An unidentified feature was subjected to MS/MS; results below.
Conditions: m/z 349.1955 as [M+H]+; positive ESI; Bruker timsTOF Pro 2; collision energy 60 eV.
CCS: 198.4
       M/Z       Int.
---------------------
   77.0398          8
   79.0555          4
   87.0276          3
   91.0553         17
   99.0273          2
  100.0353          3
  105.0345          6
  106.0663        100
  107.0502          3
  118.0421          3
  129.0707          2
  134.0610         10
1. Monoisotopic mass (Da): 348.1871
2. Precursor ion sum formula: C19H29N2O2S+
3. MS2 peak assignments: 134.0610 C8H8NO+; 106.0663 C7H8N+; 105.0345 C7H5O+; 91.0553 C7H7+; 77.0398 C6H5+
4. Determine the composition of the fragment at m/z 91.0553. C7H7+
5. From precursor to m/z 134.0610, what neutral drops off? C11H21NOS
6. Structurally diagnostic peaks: 105.0345 = benzoyl; 91.0553 = benzyl/tropylium; 77.0398 = phenyl
7. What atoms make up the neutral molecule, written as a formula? C19H28N2O2S
8. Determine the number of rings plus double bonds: 7
9. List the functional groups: amide, alcohol, tertiary amine, thioether, benzene ring, piperidine
10. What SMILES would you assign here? O=C(NCC1CCCS1)c1ccc(CN2CCC(CO)CC2)cc1
